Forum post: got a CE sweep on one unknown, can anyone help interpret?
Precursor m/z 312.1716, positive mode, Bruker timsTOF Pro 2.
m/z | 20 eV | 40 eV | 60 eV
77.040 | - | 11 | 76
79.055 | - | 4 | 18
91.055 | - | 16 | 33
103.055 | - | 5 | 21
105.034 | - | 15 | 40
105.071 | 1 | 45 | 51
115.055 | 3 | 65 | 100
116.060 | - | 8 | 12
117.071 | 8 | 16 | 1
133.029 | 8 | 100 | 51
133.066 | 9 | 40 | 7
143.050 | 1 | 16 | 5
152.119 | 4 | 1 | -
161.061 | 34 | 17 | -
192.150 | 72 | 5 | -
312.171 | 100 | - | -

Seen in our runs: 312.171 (C18H22N3O2+) tops the low-energy scan, 115.055 (C9H7+) tops the high-energy scan.
Adduct	[M+H]+
Formula	C18H21N3O2
Smiles	Cn1ccnc1C1CCN(C(=O)c2ccccc2OC2CC2)C1
Name	2-[1-(2-cyclopropoxybenzoyl)pyrrolidin-3-yl]-1-methyl-1H-imidazole
